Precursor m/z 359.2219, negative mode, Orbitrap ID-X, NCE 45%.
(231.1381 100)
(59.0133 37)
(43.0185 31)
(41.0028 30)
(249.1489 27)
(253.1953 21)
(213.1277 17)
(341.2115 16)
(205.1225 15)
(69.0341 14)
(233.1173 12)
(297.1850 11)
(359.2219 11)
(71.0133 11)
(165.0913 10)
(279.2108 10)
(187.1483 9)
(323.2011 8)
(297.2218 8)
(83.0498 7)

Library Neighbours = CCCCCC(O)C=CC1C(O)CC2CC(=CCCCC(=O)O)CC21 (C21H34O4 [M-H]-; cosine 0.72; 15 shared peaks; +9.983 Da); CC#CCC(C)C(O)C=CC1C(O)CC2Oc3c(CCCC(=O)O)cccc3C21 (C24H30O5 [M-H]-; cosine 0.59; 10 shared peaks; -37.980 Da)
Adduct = [M-H]-
Candidate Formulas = C12H30F2N6O4 (-1.3 ppm), C15H29FN6O3 (+1.8 ppm), C13H31F3N6S (+2.4 ppm), C22H32O4 (-2.5 ppm), C10H30ClFN10O (+4.2 ppm); 12 CHNOPSFCl formulas within 5 ppm
Formula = C22H32O4
Class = Lipids and lipid-like molecules > Fatty Acyls > Eicosanoids
Name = Iloprost
Smiles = CC#CCC(C)C(O)C=CC1C(O)CC2CC(=CCCCC(=O)O)CC21
